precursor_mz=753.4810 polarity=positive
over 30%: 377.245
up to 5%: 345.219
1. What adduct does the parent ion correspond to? [2M+H]+
2. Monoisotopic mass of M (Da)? 376.2362
3. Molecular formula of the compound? C21H32N2O4
4. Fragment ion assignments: 377.245 C21H33N2O4+
5. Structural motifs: methoxy, urea, benzene ring
6. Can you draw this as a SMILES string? c1c(C(C)(C)CNC(=O)N2CCCC(C)(OC)CC2)ccc2c1OCCO2
7. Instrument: Bruker timsTOF Pro 2
8. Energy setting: 20 eV
9. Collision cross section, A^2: 281.4
